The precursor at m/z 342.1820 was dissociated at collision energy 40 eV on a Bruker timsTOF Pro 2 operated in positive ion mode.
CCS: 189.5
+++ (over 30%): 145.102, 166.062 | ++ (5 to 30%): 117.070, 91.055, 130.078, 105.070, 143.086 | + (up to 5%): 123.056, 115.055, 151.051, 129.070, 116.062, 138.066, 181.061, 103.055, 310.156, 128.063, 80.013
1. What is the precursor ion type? [M+H]+
2. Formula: C19H23N3O3
3. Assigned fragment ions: 166.062 C7H8N3O2+; 145.102 C11H13+; 143.086 C11H11+; 130.078 C10H10+; 123.056 C6H7N2O+; 117.070 C9H9+; 105.070 C8H9+; 91.055 C7H7+
4. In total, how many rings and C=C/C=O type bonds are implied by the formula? 10
5. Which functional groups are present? amide, methoxy, benzene ring
6. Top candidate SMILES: COCCn1nc(C(=O)NC2CCCCc3ccccc32)ccc1=O
